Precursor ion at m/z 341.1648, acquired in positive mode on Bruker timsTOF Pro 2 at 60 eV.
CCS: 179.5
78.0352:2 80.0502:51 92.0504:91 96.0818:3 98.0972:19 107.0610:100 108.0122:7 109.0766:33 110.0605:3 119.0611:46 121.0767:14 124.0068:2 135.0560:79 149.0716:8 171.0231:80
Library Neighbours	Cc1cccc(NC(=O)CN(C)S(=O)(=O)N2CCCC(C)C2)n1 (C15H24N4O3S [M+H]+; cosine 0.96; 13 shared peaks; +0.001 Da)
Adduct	[M+H]+
Formula	C15H24N4O3S
Precursor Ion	C15H25N4O3S+
Fragments	135.0560 C7H7N2O+, 121.0767 C7H9N2+, 119.0611 C7H7N2+, 109.0766 C6H9N2+, 107.0610 C6H7N2+, 98.0972 C6H12N+, 92.0504 C6H6N+, 80.0502 C5H6N+
Rdbe	6
Smiles	Cc1cccc(NC(=O)CN(C)S(=O)(=O)N2CCCCC2C)n1
Name	2-{methyl[(2-methylpiperidin-1-yl)sulfonyl]amino}-N-(6-methylpyridin-2-yl)acetamide
